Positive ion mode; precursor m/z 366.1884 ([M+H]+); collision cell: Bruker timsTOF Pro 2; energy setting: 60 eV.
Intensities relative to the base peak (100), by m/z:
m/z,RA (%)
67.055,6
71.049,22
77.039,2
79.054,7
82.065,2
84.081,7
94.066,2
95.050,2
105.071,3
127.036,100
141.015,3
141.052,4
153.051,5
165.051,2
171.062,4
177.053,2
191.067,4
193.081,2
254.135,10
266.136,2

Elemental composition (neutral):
C20H25F2NO3
Elucidated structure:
N1(CC2(CC(=O)O)CC2)C2CCC1CC(O)(Cc1ccc(F)cc1F)C2
What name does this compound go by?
2-[1-({3-[(2,4-difluorophenyl)methyl]-3-hydroxy-8-azabicyclo[3.2.1]octan-8-yl}methyl)cyclopropyl]acetic acid
